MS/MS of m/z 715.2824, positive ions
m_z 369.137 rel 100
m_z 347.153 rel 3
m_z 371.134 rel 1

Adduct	[2M+Na]+
Formula	C17H22N4O2S
Instrument	Bruker timsTOF Pro 2
Collision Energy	40 eV
Ccs	264.5
